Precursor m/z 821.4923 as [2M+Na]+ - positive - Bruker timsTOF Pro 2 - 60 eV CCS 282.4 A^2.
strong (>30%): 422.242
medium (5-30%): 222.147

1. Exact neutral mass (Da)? 399.2522
2. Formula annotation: C23H33N3O3
3. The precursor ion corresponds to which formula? C46H66N6NaO6+
4. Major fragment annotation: 422.242 C23H33N3NaO3+; 222.147 C11H21NNaO2+
5. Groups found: urea, benzene ring, indole, piperidine
6. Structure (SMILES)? Cc1cccc2c(CCNC(=O)N3CCC(OCC4CCCCO4)CC3)c[nH]c12
